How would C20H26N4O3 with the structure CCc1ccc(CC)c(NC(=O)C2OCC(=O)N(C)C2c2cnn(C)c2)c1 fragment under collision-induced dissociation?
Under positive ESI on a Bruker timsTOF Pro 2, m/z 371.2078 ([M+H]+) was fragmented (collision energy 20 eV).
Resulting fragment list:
# mass/charge,abundance,label
196.1085,999,C9H14N3O2+
371.2086,438,C20H27N4O3+
222.0880,425,C10H12N3O3+
282.1603,373,C17H20N3O+
95.0607,87,C5H7N2+
194.0927,74,C9H12N3O2+
138.1027,64,C7H12N3+
258.1128,60,C15H16NO3+
340.1668,57,C19H22N3O3+
114.0554,54,C5H8NO2+
312.1703,36,C18H22N3O2+
125.0714,35,C6H9N2O+
109.0767,34,C6H9N2+
123.0557,26,C6H7N2O+
165.0664,24,C8H9N2O2+
230.1174,24,C14H16NO2+
CCS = 204.2
